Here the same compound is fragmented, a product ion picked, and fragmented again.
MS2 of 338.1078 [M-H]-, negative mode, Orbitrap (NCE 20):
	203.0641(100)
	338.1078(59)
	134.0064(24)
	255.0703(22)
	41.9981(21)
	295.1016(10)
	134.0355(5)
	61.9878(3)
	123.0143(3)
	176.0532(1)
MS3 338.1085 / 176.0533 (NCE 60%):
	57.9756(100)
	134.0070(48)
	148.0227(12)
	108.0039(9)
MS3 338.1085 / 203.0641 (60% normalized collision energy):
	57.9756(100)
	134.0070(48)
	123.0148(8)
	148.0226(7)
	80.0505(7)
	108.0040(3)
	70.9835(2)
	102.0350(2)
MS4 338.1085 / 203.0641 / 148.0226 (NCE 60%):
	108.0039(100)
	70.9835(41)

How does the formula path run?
C17H16N5OS-, minus C6H5N3O gives C11H11N2S-, minus C3H5N gives C8H6NS-
{"formula": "C17H17N5OS", "smiles": "Cc1ncc(NC(=O)N(Cc2nc3ccccc3s2)C2CC2)cn1", "name": "3-[(1,3-benzothiazol-2-yl)methyl]-3-cyclopropyl-1-(2-methylpyrimidin-5-yl)urea"}
